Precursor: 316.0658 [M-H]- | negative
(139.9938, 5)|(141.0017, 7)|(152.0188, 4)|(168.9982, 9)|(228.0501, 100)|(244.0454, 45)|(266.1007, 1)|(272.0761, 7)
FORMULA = C13H16FNO5S
FRAGMENTS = 272.0761 C12H15FNO3S-; 244.0454 C10H11FNO3S-; 228.0501 C10H11FNO2S-; 152.0188 C4H7FNO2S-; 141.0017 C6H5O2S-; 139.9938 C6H4O2S-
SMILES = C(C)Oc1ccc(S(=O)(=O)N2CCC(F)C2)cc1C(=O)O
INSTRUMENT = Bruker timsTOF Pro 2
COLLISION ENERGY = 20 eV
CCS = 168.3
